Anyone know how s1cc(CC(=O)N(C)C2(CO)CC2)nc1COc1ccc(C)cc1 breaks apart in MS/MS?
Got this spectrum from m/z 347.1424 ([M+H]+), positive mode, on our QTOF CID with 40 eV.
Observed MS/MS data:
intense (> 30 %): 84.081 111.015. moderate (5–30 %): 218.065 222.083 102.092 121.066 110.007 190.069 139.009 185.084 112.076.
Collision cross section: 187.2
